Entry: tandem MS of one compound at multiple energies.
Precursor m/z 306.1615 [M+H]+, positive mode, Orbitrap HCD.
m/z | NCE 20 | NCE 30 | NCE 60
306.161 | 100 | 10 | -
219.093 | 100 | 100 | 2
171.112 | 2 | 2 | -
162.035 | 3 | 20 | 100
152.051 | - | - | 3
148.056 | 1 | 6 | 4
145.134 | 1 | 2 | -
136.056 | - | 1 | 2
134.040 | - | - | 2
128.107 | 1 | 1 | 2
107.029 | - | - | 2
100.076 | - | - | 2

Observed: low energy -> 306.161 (C16H21FN3O2+) base peak; high energy -> 162.035 (C9H5FNO+) base peak.
Can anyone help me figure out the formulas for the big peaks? 219.093 C12H12FN2O+; 162.035 C9H5FNO+
Give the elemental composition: C16H20FN3O2
Best-matching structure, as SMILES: O=C(NCCCN1CCOCC1)c1cc2cc(F)ccc2[nH]1
